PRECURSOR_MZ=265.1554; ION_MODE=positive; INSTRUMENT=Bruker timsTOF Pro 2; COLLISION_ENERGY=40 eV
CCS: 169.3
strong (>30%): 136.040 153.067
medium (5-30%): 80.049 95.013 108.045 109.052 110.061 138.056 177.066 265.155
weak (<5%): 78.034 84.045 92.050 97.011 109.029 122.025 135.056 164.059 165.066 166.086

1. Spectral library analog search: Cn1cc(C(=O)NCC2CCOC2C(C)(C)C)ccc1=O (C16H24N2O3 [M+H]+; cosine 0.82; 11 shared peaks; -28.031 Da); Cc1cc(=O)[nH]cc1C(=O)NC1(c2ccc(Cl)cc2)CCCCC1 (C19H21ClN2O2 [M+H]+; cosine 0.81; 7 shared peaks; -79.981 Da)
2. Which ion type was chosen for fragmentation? [M+H]+
3. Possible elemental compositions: C14H20N2O3 (+2.8 ppm), C9H21ClN6O (+6.0 ppm), C7H17FN8O2 (+8.6 ppm); 13 CHNOPSFCl formulas within 10 ppm
4. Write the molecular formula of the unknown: C14H20N2O3
5. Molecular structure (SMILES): CCC(NC(=O)c1ccc(=O)n(C)c1)C1CCCO1
